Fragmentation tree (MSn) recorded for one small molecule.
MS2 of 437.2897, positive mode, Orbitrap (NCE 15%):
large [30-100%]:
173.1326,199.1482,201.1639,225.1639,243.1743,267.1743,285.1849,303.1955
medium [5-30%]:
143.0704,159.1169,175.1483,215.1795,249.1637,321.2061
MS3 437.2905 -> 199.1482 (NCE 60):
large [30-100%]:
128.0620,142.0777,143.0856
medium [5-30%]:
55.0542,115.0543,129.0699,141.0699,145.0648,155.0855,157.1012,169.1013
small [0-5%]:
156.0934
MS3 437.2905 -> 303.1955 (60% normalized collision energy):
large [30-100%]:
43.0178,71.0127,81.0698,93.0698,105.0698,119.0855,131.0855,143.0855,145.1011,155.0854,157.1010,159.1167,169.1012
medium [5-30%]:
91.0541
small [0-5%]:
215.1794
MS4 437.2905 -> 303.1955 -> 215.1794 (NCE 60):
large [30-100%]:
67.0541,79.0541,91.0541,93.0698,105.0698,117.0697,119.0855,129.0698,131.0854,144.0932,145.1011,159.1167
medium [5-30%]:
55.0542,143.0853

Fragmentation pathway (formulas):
C25H41O6+ -(C10H22O6)-> C15H19+
C25H41O6+ -(C6H14O3)-> C19H27O3+ -(C3H4O3)-> C16H23+
Q: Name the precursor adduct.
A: [M+H]+
Q: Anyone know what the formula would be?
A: C25H40O6
Q: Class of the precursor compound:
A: Organic acids and derivatives > Hydroxy acids and derivatives > Medium-chain hydroxy acids and derivatives
Q: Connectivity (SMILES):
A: CCC(C)(C)C(=O)OC1CC(C)C=C2C=CC(C)C(CCC(O)CC(O)CC(=O)O)C21
Q: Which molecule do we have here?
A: Simvastatin acid
